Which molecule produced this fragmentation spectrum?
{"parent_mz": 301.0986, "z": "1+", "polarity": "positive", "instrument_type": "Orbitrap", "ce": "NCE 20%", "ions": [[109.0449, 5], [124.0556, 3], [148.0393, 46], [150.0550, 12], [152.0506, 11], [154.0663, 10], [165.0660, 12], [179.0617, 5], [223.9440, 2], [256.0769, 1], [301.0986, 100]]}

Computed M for [M+H]+: 301.0986 - 1.0073 = 300.0913
Within 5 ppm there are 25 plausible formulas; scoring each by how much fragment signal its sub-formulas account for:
C7H15F2N6O3P +0.6 ppm, 98%
C16H13FN2O3 +1.0 ppm, 98%
C13H14F2N2O4 -2.8 ppm, 98%
Both C16H13FN2O3 and C13H14F2N2O4 annotate the same product ions, yet the formula is C16H13FN2O3 (+1.0 ppm, RDBE 11).
Fragment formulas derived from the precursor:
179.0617 C9H8FN2O+, loss of C7H6O2
165.0660 C8H9N2O2+, loss of C8H5FO
154.0663 C8H9FNO+, loss of C8H5NO2
152.0506 C8H7FNO+, loss of C8H7NO2
150.0550 C8H8NO2+, loss of C8H6FNO
148.0393 C8H6NO2+, loss of C8H8FNO
109.0449 C7H6F+, loss of C9H8N2O3; fluorobenzyl
Putative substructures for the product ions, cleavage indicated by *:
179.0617 *C=NNC(=O)Cc1ccc(F)cc1
165.0660 *NN=Cc1ccc2c(c1)OCO2
154.0663 *NC(=O)Cc1ccc(F)cc1
152.0506 *NC(=O)Cc1ccc(F)cc1
Annotation: Fc1ccc(CC(=O)NN=Cc2ccc3c(c2)OCO3)cc1, C16H13FN2O3
